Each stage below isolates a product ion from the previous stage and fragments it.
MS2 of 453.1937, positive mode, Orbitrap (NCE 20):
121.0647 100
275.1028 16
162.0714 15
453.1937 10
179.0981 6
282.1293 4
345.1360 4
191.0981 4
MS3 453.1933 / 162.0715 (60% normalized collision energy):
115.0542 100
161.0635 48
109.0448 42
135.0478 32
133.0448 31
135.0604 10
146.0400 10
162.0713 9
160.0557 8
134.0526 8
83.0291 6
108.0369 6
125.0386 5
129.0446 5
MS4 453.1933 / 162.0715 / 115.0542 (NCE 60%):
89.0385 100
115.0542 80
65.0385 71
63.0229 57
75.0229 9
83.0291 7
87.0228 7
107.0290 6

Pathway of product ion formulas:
C24H26FN4O4+, minus C14H17N3O4 gives C10H9FN+, minus CH2FN gives C9H7+
1. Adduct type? [M+H]+
2. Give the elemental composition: C24H25FN4O4
3. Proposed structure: COc1ccccc1CN1C(=O)NC(CCC(=O)NCCc2c[nH]c3ccc(F)cc23)C1=O
